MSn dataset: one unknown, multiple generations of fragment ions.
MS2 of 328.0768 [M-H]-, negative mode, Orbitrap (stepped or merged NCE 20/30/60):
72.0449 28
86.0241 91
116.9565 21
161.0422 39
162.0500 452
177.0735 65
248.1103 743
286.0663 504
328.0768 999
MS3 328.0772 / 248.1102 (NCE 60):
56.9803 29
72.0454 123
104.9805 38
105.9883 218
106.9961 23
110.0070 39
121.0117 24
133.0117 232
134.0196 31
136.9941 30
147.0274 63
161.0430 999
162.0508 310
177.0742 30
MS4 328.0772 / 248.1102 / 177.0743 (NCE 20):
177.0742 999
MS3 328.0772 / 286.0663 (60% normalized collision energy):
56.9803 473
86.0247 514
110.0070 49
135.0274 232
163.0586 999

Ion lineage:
C15H19ClNO3S-, minus CHClO2 gives C14H18NOS-, minus C3H5NO gives C11H13S-
C15H19ClNO3S-, minus C2H2O gives C13H17ClNO2S-
Which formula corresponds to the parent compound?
C15H20ClNO3S
What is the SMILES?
CC(=O)N(CC(=O)O)CC1(c2ccc(Cl)s2)CCCCC1
